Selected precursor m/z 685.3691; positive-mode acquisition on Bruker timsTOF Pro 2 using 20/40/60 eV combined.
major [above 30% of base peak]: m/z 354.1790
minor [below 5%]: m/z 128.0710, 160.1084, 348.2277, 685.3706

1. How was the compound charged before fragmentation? [2M+Na]+
2. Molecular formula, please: C18H25N3O3
3. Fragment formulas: 354.1790 C18H25N3NaO3+
4. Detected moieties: amide; methoxy; pyridine; pyrrolidine
5. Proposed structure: COc1cc(CC(=O)N2CCCC2CN(C(C)=O)C2CC2)ccn1
